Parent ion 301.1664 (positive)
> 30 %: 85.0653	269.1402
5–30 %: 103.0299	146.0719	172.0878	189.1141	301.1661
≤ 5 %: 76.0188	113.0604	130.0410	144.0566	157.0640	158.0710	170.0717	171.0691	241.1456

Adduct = [M+H]+
Formula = C16H20N4O2
Neutral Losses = CH4O (methanol) to 269.1402
Smiles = COC1(C(=O)N2CCN(c3cccc(C#N)n3)CC2)CCC1
Instrument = Bruker timsTOF Pro 2
Collision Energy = stepped 20/40/60 eV
Ccs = 164.9
